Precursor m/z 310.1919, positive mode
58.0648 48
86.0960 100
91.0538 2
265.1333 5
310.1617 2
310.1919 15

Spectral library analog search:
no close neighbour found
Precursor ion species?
[M+H]+
So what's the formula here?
C19H23N3O
Major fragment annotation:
265.1333 C17H17N2O+; 86.0960 C5H12N+; 58.0648 C3H8N+
Neutral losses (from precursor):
C2H7N (dimethylamine or ethylamine) to 265.1333
How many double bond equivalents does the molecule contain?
10
What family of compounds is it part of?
Indazoles
Report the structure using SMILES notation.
c12ccccc1n(Cc1ccccc1)nc2OCCCN(C)C
What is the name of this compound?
Benzydamine
Which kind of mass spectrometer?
Orbitrap ID-X
Energy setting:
NCE 20/30/60 merged
